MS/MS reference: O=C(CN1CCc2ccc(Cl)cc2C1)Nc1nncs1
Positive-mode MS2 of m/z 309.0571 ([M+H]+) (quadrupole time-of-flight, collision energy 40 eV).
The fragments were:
strong (>30%): 180.0579
medium (5-30%): 151.0311 145.0884 144.0813
weak (<5%): 178.0422 153.0468 139.0314 117.0699 116.0620 115.0547
Ion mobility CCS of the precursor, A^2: 171.0
